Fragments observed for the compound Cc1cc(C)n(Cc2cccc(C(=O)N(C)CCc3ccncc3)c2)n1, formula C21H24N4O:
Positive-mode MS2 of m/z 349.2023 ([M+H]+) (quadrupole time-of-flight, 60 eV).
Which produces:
high:
106.0659
mid:
148.0761, 119.0495, 91.0548, 90.0466, 77.0391
low:
185.1085, 182.0975, 120.0816, 89.0387, 78.0345
Collision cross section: 177.7
